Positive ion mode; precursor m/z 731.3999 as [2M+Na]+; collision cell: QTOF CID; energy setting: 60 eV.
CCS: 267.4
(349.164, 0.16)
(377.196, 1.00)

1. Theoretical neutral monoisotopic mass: 354.2056
2. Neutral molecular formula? C20H26N4O2
3. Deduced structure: CCc1nnc(C23CCCC2CN(C(=O)c2cc[nH]c2C2CCC2)C3)o1
